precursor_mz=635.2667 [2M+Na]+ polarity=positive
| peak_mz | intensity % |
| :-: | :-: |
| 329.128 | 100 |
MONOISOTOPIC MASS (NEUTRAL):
306.1380
Which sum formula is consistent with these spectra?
C16H19FN2O3
Instrument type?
Bruker timsTOF Pro 2
Energy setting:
20 eV
Collision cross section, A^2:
249.0
